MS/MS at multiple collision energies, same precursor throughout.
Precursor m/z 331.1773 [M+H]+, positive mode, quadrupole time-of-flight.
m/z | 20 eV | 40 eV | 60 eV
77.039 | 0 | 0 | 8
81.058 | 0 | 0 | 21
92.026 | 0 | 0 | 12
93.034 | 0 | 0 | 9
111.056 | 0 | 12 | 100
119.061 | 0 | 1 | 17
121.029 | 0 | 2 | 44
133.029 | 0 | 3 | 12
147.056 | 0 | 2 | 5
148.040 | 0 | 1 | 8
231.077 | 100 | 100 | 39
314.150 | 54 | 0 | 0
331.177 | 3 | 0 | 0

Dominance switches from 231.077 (C12H11N2O3+) to 111.056 (C5H7N2O+) across the collision energy range.
Question: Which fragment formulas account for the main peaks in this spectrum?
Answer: 314.150 C17H20N3O3+, 231.077 C12H11N2O3+, 133.029 C8H5O2+, 121.029 C7H5O2+, 111.056 C5H7N2O+, 81.058 C5H7N+
Question: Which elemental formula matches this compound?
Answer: C17H22N4O3
Question: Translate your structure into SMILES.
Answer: c1cc(C(=O)NCC(N)C2CC2)ccc1OCc1noc(CC)n1
